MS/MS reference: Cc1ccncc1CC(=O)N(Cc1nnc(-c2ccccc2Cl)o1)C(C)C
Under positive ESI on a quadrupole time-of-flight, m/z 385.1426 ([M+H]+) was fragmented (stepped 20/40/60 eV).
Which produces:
MZ 72.082 INT 7 (C4H10N+);
MZ 77.039 INT 7 (C6H5+);
MZ 79.055 INT 5 (C6H7+);
MZ 106.066 INT 56 (C7H8N+);
MZ 134.061 INT 94 (C8H8NO+);
MZ 138.012 INT 2;
MZ 138.995 INT 9;
MZ 177.067 INT 4;
MZ 181.017 INT 32 (C8H6ClN2O+);
MZ 252.091 INT 9 (C12H15ClN3O+);
MZ 385.144 INT 100 (C20H22ClN4O2+)
Ion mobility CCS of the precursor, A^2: 194.4
